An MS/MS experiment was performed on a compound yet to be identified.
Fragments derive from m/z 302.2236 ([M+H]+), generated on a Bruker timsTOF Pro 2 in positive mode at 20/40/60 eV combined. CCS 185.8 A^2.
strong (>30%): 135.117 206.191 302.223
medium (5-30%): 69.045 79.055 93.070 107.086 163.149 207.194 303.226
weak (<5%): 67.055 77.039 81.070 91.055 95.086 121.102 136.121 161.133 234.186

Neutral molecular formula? C18H27N3O
Deduced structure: CC(C(=O)NCCC12CC3CC(CC(C3)C1)C2)n1ccnc1
Common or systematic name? N-[2-(adamantan-1-yl)ethyl]-2-(1H-imidazol-1-yl)propanamide
